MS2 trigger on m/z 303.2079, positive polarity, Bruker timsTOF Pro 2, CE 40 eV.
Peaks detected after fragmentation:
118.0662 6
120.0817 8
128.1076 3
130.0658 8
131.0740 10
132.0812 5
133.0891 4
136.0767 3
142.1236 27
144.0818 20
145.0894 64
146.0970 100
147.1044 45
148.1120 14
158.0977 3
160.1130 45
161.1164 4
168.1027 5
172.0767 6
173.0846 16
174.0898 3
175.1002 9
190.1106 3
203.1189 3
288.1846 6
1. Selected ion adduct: [M+H]+
2. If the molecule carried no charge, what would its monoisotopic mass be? 302.1994
3. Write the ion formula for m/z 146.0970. C10H12N+
4. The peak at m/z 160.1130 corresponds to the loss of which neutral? C7H13NO2
5. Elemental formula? C18H26N2O2
6. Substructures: amide, aniline nitrogen, benzene ring
7. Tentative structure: CC1COCCN(C(=O)C2(c3ccc(N(C)C)cc3)CC2)C1
8. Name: N,N-dimethyl-4-[1-(6-methyl-1,4-oxazepane-4-carbonyl)cyclopropyl]aniline
